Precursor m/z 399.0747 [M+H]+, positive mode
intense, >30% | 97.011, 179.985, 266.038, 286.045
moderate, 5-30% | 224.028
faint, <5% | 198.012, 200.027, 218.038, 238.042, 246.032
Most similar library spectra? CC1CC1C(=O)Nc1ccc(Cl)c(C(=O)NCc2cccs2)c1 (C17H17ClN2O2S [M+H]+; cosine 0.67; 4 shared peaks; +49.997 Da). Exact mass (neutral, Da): 398.0667. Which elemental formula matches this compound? C18H17ClF2N2O2S. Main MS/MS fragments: 266.038 C13H10ClFNO2+, 179.985 C8H3ClNO2+, 97.011 C5H5S+. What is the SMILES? CC(F)(F)C1(C(=O)Nc2ccc(Cl)c(C(=O)NCc3cccs3)c2)CC1. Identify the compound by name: 2-chloro-5-[1-(1,1-difluoroethyl)cyclopropaneamido]-N-[(thiophen-2-yl)methyl]benzamide. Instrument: Bruker timsTOF Pro 2. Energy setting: 40 eV. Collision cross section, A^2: 193.0.
